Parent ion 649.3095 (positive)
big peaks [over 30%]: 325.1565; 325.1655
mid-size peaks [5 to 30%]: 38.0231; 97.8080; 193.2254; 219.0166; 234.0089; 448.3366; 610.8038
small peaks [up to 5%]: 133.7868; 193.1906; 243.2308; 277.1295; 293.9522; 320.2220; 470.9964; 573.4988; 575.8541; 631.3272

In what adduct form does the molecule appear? [2M+H]+
Formula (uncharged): C16H24N2O3S
Label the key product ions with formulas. 325.1565 C16H25N2O3S+
Double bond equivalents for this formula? 6
MS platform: Bruker timsTOF Pro 2
Which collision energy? 20 eV
CCS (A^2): 233.9
